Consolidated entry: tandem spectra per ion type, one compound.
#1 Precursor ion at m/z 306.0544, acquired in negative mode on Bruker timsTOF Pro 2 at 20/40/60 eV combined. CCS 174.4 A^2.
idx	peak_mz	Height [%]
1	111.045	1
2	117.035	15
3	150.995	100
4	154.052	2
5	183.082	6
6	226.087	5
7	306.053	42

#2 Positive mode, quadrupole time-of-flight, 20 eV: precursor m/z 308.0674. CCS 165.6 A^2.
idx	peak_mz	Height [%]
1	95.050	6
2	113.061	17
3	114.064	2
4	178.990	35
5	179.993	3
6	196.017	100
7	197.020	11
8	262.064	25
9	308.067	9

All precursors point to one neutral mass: 307.0617 from 306.0544 as [M-H]-; 307.0601 from 308.0674 as [M+H]+.
Determine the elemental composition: C15H14ClNO4. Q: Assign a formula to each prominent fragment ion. from the [M-H]- precursor, 226.087 C14H12NO2-; 150.995 C8H4ClO-; 117.035 C8H5O-. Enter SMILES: CC(NC(=O)c1oc2ccccc2c1Cl)(C(=O)O)C1CC1.
